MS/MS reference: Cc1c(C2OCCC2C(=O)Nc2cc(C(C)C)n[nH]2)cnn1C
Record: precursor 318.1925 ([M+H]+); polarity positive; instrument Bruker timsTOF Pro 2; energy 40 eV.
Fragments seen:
84.055; 51 "C3H6N3+" / 109.076; 47 "C6H9N2+" / 110.035; 56 "C4H4N3O+" / 126.103; 100 "C6H12N3+" / 147.092; 51 "C9H11N2+" / 152.082; 95 "C7H10N3O+" / 176.118; 45 "C10H14N3+" / 204.113; 67 "C11H14N3O+".
